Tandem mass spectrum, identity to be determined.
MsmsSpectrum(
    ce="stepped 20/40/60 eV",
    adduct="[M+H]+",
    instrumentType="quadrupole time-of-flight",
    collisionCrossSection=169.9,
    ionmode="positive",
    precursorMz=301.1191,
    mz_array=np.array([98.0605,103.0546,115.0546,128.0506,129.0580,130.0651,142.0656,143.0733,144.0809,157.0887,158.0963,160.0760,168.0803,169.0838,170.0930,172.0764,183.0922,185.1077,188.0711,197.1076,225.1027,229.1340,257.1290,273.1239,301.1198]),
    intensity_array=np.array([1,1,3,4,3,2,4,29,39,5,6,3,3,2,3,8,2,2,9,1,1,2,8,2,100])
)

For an [M+H]+ ion, the uncharged species has mass 301.1191 - 1.0073 = 300.1118 Da.
41 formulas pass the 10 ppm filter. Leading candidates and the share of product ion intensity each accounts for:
C16H16N2O4 +2.7 ppm, 92%
C10H17N6O3P +6.2 ppm, 94%
C9H13FN8O3 +7.9 ppm, 93%
Candidate C16H16N2O4 preferred (+2.7 ppm, RDBE 10); candidates such as C10H17N6O3P achieve the same coverage only with more heteroatom kinds.
Interpreting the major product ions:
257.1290 C15H17N2O2+, loss of carbon dioxide (CO2)
172.0764 C11H10NO+, loss of C5H7NO3
144.0809 C10H10N+, loss of C6H7NO4
143.0733 C10H9N+, loss of C6H8NO4
128.0506 C9H6N+, loss of C7H11NO4
The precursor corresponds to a C16H16N2O4 species with structure Cc1cc(C(=O)N2CCOCC2C(=O)O)c2ccccc2n1.
